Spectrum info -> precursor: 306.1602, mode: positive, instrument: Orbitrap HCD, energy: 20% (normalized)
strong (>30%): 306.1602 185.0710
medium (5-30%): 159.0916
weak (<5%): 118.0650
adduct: [M+H]+
formula: C19H19N3O
fragments: 185.0710 C11H9N2O+, 159.0916 C10H11N2+
smiles: CCc1ccccc1NC(=O)c1cnn(-c2ccccc2)c1C
